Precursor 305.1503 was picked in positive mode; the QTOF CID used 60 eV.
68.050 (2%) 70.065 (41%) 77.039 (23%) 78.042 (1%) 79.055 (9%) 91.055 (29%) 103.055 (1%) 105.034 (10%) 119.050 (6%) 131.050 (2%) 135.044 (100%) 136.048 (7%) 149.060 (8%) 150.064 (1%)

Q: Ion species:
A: [M+H]+
Q: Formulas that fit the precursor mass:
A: C16H20N2O4 (+2.4 ppm), C11H20F4N2O3 (+6.6 ppm), C16H23ClF2O (+8.1 ppm); 29 CHNOPSFCl formulas within 10 ppm
Q: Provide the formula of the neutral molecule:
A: C16H20N2O4
Q: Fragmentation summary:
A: 135.044 C8H7O2+, 91.055 C7H7+, 70.065 C4H8N+
Q: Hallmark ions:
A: 91.055 = benzyl/tropylium, 77.039 = phenyl, 70.065 = pyrrolinium (proline/pyrrolidine immonium)
Q: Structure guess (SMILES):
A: CNC(=O)C1CCCN1C(=O)CCc1cccc2c1OCO2
